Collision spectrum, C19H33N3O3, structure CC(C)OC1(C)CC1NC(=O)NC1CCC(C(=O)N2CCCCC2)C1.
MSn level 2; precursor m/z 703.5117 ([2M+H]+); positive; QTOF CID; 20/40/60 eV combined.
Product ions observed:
mz:71.0493 int:6 | mz:130.1232 int:21 | mz:180.1387 int:8 | mz:197.1648 int:4 | mz:207.1127 int:5 | mz:223.1447 int:100 | mz:292.2027 int:4 | mz:352.2599 int:83
CCS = 288.2
